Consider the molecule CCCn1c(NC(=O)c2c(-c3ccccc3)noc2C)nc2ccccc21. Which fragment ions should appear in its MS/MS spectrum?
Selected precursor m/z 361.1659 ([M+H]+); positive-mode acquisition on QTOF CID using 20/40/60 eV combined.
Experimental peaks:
77.039 17 C6H5+
116.050 12 C8H6N+
134.072 7 C7H8N3+
144.045 100 C9H6NO+
176.119 12 C10H14N3+
202.098 7 C11H12N3O+
361.167 81 C21H21N4O2+
CCS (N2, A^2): 183.0
